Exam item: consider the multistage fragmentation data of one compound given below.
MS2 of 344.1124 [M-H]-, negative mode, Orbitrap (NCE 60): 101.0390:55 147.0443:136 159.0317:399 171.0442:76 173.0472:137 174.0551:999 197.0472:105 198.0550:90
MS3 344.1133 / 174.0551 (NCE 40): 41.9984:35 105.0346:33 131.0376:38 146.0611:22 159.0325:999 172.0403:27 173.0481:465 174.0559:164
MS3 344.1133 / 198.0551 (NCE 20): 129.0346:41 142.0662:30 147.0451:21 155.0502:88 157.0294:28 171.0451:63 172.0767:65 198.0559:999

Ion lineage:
C18H18NO6-, minus C8H10O4 gives C10H8NO2-
C18H18NO6-, minus C6H10O4 gives C12H8NO2-
Candidate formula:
C18H19NO6
Give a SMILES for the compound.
CC1=C(C(=O)OCC2CCCO2)C2(O)C(=O)c3ccccc3C2(O)N1
